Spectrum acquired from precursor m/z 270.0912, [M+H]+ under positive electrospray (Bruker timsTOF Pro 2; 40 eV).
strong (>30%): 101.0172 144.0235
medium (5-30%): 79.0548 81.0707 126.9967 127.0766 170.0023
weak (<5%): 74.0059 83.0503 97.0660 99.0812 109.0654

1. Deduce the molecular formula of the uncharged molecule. C11H15N3O3S
2. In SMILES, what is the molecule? CC1CC(C(=O)Nc2ncc(C(N)=O)s2)CCO1
